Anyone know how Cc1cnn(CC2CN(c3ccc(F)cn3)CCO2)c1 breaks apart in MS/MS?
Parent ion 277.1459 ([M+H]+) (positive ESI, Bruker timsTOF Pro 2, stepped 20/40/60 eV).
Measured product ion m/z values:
76.0192 5%
83.0612 6% [C4H7N2+]
95.0610 14%
96.0250 35% [C5H3FN+]
112.0562 5%
113.0522 4% [C5H6FN2+]
121.0767 10%
123.0362 4% [C6H4FN2+]
125.0515 8% [C6H6FN2+]
137.0517 7% [C7H6FN2+]
139.0673 50% [C7H8FN2+]
139.0872 100% [C7H11N2O+]
151.0674 14% [C8H8FN2+]
153.0832 3% [C8H10FN2+]
195.0936 45% [C10H12FN2O+]
277.1467 85% [C14H18FN4O+]
